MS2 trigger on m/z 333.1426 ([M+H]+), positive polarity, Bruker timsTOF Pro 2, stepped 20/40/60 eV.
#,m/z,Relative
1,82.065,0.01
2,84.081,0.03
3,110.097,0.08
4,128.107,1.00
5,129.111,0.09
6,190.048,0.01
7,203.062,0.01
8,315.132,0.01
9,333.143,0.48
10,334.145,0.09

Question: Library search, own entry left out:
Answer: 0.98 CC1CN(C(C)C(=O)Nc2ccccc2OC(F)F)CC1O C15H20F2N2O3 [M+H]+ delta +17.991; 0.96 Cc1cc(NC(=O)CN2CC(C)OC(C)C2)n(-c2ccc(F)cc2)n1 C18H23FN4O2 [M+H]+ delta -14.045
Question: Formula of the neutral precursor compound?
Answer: C15H19F3N2O3
Question: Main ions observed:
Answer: 128.107 C7H14NO+, 110.097 C7H12N+
Question: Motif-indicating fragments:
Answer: 84.081 = tetrahydropyridinium (piperidine type)
Question: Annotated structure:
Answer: CC(C(=O)Nc1ccc(OC(F)(F)F)cc1)N1CCC(O)CC1
Question: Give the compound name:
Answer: 2-(4-hydroxypiperidin-1-yl)-N-[4-(trifluoromethoxy)phenyl]propanamide
